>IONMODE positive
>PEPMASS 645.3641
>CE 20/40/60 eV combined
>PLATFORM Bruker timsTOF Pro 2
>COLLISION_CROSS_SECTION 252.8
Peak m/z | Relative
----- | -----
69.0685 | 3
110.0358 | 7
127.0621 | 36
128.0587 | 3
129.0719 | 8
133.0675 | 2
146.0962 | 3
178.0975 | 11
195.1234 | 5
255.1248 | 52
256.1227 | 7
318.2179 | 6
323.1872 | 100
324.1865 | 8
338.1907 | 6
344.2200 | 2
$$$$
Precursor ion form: [2M+H]+. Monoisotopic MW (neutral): 322.1794. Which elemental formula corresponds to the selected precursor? C38H45N8O2+. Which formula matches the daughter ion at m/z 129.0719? C10H9+. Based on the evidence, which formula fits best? C19H22N4O. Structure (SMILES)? CC(C1CC1)n1cc(NC(=O)N2C3CCC2c2ccccc23)cn1.
